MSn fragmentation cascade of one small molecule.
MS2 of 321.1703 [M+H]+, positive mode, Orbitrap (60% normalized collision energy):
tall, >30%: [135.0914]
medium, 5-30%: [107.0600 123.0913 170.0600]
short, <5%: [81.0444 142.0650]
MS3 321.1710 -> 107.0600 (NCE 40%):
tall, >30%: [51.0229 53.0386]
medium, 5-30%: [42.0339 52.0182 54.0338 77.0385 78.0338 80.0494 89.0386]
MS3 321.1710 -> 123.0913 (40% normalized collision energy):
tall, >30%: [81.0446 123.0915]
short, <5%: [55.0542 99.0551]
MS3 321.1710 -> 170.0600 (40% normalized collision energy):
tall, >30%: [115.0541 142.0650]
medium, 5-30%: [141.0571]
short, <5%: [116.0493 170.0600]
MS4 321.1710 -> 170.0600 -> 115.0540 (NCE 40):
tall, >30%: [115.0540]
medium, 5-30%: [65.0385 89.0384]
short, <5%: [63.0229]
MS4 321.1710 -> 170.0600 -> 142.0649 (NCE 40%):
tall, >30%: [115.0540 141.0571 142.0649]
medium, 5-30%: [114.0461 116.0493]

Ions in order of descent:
C19H21N4O+ -(C13H14N2O)-> C6H7N2+
C19H21N4O+ -(C12H10N2O)-> C7H11N2+
C19H21N4O+ -(C8H13N3)-> C11H8NO+ -(C2HNO)-> C9H7+
C19H21N4O+ -(C8H13N3)-> C11H8NO+ -(CO)-> C10H8N+
{"formula": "C19H20N4O", "smiles": "O=C(NCc1cnn2c1CCCC2)c1ccc(-n2cccc2)cc1"}
